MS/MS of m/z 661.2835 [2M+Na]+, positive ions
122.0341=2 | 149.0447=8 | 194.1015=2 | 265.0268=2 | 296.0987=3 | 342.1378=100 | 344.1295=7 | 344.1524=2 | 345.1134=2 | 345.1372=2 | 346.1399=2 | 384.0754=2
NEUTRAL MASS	319.1467
FORMULA	C15H21N5OS
SMILES	Cc1csc(C2(NC(=O)Cn3cncn3)CCCCCC2)n1
INSTRUMENT	Bruker timsTOF Pro 2
COLLISION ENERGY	40 eV
CCS	251.4
